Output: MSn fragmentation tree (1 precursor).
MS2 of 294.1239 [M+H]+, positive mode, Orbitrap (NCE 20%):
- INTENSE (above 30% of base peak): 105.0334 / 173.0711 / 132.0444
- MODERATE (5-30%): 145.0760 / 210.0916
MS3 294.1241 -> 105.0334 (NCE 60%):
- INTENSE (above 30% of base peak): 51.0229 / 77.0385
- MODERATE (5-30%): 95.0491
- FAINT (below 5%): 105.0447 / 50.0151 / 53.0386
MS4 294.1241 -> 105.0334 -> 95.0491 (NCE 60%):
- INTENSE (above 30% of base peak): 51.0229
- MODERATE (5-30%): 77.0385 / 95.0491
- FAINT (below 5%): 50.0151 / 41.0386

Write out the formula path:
C17H16N3O2+ -(C10H11N3O)-> C7H5O+
{"formula": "C17H15N3O2", "smiles": "Cc1noc(C(NC(=O)c2ccccc2)c2ccccc2)n1"}
